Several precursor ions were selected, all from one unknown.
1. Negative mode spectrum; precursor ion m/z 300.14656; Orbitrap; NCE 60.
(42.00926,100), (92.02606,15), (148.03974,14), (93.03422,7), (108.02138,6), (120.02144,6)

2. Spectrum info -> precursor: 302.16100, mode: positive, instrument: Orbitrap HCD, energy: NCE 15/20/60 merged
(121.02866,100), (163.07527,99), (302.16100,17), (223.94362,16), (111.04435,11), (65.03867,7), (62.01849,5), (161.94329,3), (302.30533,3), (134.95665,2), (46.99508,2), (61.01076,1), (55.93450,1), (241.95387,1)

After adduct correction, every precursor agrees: 301.1538 from 300.14656 as [M-H]-; 301.1537 from 302.16100 as [M+H]+.
FORMULA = C15H19N5O2
FRAGMENTS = from the [M-H]- precursor, 148.03974 C8H6NO2-; 93.03422 C6H5O-; 92.02606 C4H2N3-
SMILES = CC(C)Oc1ccc(C(=O)N2CCC(c3nn[nH]n3)C2)cc1
